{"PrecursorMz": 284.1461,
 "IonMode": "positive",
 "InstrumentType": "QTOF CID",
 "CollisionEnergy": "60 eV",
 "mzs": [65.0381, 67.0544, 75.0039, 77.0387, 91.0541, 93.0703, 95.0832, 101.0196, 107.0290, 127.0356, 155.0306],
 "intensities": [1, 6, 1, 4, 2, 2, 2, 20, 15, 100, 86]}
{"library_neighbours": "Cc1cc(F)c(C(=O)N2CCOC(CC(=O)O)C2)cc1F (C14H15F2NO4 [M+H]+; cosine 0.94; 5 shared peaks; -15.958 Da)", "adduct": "[M+H]+", "formula": "C15H19F2NO2", "diagnostic_ions": "77.0387 = phenyl", "rdbe": "6", "groups": "amide; alcohol; benzene ring; aryl fluoride", "smiles": "Cc1cc(C(=O)NCC2CCCC(O)C2)c(F)cc1F"}
